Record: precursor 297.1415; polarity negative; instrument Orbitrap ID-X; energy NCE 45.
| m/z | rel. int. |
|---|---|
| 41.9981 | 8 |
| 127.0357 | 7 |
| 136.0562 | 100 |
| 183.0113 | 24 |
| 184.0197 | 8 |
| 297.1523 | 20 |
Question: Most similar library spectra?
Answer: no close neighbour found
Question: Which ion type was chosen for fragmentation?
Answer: [M-H]-
Question: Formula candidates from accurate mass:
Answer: C9H22N4O7 (-0.2 ppm), C15H20F2N2O2 (-1.7 ppm), C12H27ClN2O2S (+2.0 ppm), C16H24FO2P (-3.4 ppm), C10H18N8O3 (-4.7 ppm); 14 CHNOPSFCl formulas within 5 ppm
Question: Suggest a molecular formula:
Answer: C15H20F2N2O2
Question: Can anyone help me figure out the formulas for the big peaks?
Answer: 136.0562 C8H7FN-, 127.0357 C7H5F2-, 41.9981 CNO-
Question: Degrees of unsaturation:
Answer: 6
Question: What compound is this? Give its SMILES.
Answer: CC1(C)OCCC1NC(=O)NCc1ccc(C(F)F)cc1
